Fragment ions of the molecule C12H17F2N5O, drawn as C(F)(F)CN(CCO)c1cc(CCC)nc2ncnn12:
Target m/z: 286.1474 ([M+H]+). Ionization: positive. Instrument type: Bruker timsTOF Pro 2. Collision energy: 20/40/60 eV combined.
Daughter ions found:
95.036:10 109.051:9 137.083:18 190.109:5[C9H12N5+] 200.100:6 213.083:7 242.122:37[C10H14F2N5+] 286.148:100[C12H18F2N5O+]
